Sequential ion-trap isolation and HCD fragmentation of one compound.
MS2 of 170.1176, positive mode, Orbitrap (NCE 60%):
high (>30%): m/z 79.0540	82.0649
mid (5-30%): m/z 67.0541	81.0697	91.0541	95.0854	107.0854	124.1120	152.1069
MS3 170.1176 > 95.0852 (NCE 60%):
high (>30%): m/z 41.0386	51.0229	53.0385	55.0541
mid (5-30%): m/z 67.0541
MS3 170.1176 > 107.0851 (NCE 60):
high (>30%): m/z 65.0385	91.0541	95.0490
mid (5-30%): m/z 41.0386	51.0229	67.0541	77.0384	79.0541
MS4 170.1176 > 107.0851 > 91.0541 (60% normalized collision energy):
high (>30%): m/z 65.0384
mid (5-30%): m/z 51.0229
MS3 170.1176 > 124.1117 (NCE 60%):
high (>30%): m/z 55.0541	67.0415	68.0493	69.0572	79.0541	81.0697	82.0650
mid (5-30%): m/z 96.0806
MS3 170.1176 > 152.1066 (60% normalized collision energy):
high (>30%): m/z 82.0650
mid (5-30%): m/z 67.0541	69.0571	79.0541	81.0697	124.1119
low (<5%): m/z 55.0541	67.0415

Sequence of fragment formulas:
C9H16NO2+ -(C2H5NO2)-> C7H11+
C9H16NO2+ -(CH5NO2)-> C8H11+ -(CH4)-> C7H7+
C9H16NO2+ -(CH2O2)-> C8H14N+
C9H16NO2+ -(H2O)-> C9H14NO+
1. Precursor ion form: [M+H]+
2. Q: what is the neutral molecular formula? C9H15NO2
3. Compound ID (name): octahydro-1H-indole-6-carboxylic acid
4. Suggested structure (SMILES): O=C(O)C1CCC2CCNC2C1
